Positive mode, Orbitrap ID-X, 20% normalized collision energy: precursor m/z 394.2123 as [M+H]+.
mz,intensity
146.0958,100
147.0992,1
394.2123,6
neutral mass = 393.2052
candidate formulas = C15H28F5N3O3 (-0.2 ppm), C23H27N3O3 (-0.6 ppm), C20H31ClF3NO (+1.0 ppm), C16H32F4NO3P (-1.4 ppm), C12H29F2N5O7 (+3.9 ppm); 31 CHNOPSFCl formulas within 5 ppm
formula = C23H27N3O3
groups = amide, aniline nitrogen, benzene ring, morpholine
smiles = CC(C(=O)NCc1ccc(C(=O)N2CCOCC2)cc1)N1CCc2ccccc21
